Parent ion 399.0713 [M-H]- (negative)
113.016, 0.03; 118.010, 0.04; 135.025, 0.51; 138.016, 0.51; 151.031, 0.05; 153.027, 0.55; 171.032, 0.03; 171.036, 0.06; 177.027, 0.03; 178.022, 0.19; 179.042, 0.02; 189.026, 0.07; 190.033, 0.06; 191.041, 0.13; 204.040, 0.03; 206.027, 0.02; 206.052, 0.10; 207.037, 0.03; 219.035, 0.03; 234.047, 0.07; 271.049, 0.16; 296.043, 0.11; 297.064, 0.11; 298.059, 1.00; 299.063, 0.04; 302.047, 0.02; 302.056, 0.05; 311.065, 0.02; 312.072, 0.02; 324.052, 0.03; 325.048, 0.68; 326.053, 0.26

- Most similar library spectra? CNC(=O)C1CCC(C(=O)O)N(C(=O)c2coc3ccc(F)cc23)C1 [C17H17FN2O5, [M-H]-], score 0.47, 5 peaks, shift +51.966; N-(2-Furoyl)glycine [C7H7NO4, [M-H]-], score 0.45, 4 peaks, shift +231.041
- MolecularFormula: C19H11F3N4O3
- Compound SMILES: O=C(O)CCc1nc2cc(F)c(F)cc2c2nc(=O)c(-c3ccc(F)cc3)nn12
- MS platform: Bruker timsTOF Pro 2
- Collision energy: 60 eV
- CCS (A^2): 185.6
